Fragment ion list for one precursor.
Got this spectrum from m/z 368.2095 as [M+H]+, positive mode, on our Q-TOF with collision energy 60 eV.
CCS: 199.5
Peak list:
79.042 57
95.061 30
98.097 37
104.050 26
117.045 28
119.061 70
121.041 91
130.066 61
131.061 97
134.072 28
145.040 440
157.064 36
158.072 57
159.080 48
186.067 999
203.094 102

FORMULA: C20H25N5O2
SMILES: O=C(C1CC1)N1CCC(NC(=O)c2cnn(-c3ccncc3)c2C)C(C)C1
NAME: N-(1-cyclopropanecarbonyl-3-methylpiperidin-4-yl)-5-methyl-1-(pyridin-4-yl)-1H-pyrazole-4-carboxamide
